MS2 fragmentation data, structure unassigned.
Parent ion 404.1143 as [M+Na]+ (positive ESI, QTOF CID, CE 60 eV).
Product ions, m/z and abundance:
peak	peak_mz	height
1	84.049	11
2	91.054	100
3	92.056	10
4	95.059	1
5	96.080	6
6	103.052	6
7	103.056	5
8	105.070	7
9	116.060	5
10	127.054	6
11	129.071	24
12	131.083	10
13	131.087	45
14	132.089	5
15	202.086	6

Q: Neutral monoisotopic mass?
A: 381.1244
Q: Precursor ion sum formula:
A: C21H20ClN3NaO2+
Q: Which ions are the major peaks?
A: 131.087 C10H11+, 129.071 C10H9+, 91.054 C7H7+
Q: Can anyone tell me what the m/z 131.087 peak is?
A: C10H11+
Q: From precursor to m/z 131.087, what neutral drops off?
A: C11H9ClN3NaO2
Q: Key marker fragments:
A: 91.054 = benzyl/tropylium
Q: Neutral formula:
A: C21H20ClN3O2
Q: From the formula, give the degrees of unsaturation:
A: 13
Q: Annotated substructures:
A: amide, benzene ring, aryl chloride
Q: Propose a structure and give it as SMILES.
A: c1(-c2noc(CCC(=O)N3CCC3Cc3ccccc3)n2)ccc(Cl)cc1
